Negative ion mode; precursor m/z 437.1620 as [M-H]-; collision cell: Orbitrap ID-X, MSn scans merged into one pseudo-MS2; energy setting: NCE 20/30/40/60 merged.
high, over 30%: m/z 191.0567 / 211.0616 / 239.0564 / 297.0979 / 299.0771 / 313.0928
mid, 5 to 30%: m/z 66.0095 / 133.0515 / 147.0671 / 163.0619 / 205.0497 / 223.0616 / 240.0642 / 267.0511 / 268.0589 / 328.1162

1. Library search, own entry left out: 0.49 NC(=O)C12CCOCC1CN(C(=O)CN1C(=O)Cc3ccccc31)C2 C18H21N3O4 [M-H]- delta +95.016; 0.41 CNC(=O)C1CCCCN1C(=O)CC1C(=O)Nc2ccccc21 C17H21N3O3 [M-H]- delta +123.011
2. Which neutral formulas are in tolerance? C15H27FN6O6S (-0.9 ppm), C23H23FN4O4 (-2.4 ppm), C17H28ClFN4O6 (+2.6 ppm), C17H29Cl2FN6O2 (-4.6 ppm); 102 CHNOPSFCl formulas within 5 ppm
3. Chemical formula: C23H23FN4O4
4. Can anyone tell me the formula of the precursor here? C23H22FN4O4-
5. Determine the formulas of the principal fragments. 313.0928 C15H13N4O4-, 299.0771 C14H11N4O4-, 297.0979 C15H13N4O3-, 211.0616 C11H7N4O-, 191.0567 C8H7N4O2-, 163.0619 C7H7N4O-, 147.0671 C7H7N4-, 66.0095 C2N3-
6. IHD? 14
7. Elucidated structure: c1cccc(F)c1COc1ccc(C2C(C(=O)OC)=C(C)Nc3ncnn32)cc1OCC
